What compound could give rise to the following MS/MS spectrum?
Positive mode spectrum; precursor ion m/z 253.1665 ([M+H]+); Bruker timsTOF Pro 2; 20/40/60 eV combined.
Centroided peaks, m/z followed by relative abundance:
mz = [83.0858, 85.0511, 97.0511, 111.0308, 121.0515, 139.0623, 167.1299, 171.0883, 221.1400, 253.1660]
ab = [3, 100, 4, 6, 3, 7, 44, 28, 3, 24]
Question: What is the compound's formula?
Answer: C12H20N4O2
Question: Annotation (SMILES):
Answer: COCCC(=O)Nc1ncn(C2CCCCC2)n1
